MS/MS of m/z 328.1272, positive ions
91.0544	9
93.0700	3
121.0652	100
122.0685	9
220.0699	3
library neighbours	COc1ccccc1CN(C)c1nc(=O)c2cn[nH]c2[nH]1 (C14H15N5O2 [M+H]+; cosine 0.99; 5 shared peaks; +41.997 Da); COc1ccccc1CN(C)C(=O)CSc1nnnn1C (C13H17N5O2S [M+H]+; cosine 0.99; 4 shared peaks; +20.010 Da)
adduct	[M+H]+
formula	C15H16F3N3O2
fragments	121.0652 C8H9O+; 91.0544 C7H7+
diagnostic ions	91.0544 = benzyl/tropylium
groups	alcohol; methoxy; benzene ring; pyrimidine; trifluoromethyl
smiles	COc1ccccc1CN(CCO)c1nccc(C(F)(F)F)n1
instrument	Bruker timsTOF Pro 2
collision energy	20 eV
ccs	168.1
